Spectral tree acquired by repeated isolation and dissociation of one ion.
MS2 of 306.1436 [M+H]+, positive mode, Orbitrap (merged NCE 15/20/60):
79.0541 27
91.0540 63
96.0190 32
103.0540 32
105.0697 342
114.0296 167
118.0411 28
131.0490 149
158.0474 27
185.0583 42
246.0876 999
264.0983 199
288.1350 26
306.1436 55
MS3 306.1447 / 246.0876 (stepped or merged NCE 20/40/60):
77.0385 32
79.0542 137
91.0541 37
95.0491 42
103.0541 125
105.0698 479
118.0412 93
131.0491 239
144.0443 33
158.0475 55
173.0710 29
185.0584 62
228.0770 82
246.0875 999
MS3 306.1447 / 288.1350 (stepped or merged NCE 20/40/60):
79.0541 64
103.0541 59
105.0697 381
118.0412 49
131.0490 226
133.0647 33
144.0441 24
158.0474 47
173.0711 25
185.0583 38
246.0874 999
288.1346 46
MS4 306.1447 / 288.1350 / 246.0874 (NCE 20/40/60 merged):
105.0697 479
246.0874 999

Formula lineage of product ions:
C15H20N3O4+, minus C3H8O gives C12H12N3O3+
C15H20N3O4+, minus H2O gives C15H18N3O3+, minus C3H6 gives C12H12N3O3+
Question: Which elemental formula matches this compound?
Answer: C15H19N3O4
Question: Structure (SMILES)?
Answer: C(C(O)c1ccccc1OC)n1cnc(C(=O)OC(C)C)n1
